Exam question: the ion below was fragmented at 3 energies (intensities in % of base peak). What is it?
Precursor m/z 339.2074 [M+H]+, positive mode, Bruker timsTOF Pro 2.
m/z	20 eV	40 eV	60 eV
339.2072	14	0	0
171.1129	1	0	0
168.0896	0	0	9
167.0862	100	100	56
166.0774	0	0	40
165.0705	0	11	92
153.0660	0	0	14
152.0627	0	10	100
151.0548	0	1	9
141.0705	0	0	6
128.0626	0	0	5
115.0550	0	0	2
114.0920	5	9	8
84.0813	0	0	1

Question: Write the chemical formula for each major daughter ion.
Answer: 167.0862 C13H11+, 165.0705 C13H9+
Question: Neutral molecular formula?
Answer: C21H26N2O2
Question: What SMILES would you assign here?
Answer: CN(C(=O)CN1CCCC(O)C1)C(c1ccccc1)c1ccccc1
Question: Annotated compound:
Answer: N-(diphenylmethyl)-2-(3-hydroxypiperidin-1-yl)-N-methylacetamide
